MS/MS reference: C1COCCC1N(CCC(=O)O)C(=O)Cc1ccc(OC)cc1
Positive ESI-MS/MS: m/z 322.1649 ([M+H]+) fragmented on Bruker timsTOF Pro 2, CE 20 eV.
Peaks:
strong (>30%): 121.065 174.113
medium (5-30%): 114.092 220.098 238.107 304.156 322.165
weak (<5%): 156.102
